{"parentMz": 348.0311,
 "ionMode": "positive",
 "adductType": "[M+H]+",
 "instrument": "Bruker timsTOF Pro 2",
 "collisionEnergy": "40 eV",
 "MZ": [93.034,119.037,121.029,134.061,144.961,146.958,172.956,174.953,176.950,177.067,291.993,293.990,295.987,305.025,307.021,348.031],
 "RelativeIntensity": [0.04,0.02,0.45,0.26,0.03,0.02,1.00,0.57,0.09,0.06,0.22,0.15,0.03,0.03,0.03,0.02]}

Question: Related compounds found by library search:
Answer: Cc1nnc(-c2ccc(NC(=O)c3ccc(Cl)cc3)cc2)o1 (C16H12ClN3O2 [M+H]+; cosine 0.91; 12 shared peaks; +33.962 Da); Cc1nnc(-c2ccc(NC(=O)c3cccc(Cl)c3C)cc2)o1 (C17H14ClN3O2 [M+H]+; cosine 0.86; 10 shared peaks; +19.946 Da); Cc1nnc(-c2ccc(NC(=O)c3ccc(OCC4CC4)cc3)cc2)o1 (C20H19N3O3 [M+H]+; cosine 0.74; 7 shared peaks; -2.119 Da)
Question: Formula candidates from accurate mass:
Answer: C13H12Cl2FN3O3 (-0.4 ppm), C19H6FNO5 (+2.4 ppm), C16H11Cl2N3O2 (+2.9 ppm), C9H16ClFN3O4PS (-9.6 ppm); 118 CHNOPSFCl formulas within 10 ppm
Question: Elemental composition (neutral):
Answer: C16H11Cl2N3O2
Question: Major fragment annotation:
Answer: 172.956 C7H3Cl2O+
Question: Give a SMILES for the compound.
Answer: Cc1nnc(-c2ccc(NC(=O)c3ccc(Cl)cc3Cl)cc2)o1
